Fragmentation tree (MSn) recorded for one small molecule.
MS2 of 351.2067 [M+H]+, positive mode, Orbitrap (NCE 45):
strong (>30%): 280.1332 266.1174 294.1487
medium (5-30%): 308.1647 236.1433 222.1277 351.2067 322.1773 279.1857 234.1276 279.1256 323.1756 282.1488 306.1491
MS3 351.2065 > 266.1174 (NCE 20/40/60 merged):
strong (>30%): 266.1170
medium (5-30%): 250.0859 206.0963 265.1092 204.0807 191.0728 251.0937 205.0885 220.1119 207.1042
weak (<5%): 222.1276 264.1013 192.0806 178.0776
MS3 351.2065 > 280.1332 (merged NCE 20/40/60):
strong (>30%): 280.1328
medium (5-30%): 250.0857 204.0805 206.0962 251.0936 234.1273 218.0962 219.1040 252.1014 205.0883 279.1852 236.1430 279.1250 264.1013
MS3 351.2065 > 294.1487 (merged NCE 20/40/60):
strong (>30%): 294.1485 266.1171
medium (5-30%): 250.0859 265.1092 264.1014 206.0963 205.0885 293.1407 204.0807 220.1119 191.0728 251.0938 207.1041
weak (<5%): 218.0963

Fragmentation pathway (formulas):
C22H27N2O2+ -(C5H11N)-> C17H16NO2+
C22H27N2O2+ -(C4H9N)-> C18H18NO2+
C22H27N2O2+ -(C3H7N)-> C19H20NO2+
Formula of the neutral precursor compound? C22H26N2O2. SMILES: CCOC(=O)C1=CC2(CC)CCCN3CCc4c(n1c1ccccc41)C32. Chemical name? vinpocetine.
